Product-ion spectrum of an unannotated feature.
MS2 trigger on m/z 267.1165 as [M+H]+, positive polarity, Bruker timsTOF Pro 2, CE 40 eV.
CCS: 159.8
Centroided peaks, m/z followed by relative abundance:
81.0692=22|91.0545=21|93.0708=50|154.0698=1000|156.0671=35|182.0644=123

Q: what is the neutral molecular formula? C13H18N2O2S
List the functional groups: amide; thiazole
What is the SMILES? O=C(Cn1c2c(sc1=O)CCCCC2)NC1CC1
